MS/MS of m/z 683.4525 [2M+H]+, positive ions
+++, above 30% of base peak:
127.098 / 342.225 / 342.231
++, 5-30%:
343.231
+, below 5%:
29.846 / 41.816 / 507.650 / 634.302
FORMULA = C19H27N5O
SMILES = c1ccccc1C1CCC(CNC(=O)NCc2nncn2CC)CC1
INSTRUMENT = Bruker timsTOF Pro 2
COLLISION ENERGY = 40 eV
CCS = 262.3
